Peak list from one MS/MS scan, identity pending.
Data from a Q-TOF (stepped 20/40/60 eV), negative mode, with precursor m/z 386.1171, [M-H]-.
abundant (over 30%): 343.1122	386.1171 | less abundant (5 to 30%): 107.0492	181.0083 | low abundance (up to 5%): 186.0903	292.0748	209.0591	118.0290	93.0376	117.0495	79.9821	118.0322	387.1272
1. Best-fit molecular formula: C19H21N3O4S
2. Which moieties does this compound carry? sulfonamide, urea, benzene ring
3. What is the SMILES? Cc1ccc2c(c1)OC1(C)CC2NC(=O)N1Cc1ccc(S(N)(=O)=O)cc1
